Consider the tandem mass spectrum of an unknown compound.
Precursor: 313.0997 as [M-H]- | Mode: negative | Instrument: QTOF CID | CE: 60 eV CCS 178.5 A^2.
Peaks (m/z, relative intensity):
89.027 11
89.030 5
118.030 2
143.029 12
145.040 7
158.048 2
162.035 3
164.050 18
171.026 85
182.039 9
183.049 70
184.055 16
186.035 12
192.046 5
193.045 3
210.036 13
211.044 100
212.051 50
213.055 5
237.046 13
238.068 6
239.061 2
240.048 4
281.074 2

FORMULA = C17H15FN2O3
SMILES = CC(CO)NC(=O)c1ccc2noc(-c3ccc(F)cc3)c2c1
